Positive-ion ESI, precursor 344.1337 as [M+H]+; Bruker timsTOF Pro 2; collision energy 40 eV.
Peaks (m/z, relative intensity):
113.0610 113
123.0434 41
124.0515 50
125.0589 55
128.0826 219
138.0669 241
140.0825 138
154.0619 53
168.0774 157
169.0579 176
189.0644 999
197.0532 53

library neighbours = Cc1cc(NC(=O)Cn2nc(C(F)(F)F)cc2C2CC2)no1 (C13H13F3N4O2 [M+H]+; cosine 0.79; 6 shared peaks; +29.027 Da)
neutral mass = 343.1256
formula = C14H16F3N5O2
smiles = COc1cc(NC(=O)Cn2nc(C(F)(F)F)c3c2CCC3)nn1C
